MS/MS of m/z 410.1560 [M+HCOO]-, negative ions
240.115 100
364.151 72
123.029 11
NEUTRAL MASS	365.1562
FORMULA	C21H23N3OS
PRECURSOR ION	C22H24N3O3S-
RDBE	12
SMILES	C(SCCC(=O)Nc1c(C)nn(-c2ccccc2)c1C)c1ccccc1
INSTRUMENT	Bruker timsTOF Pro 2
COLLISION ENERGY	20 eV
CCS	208.1
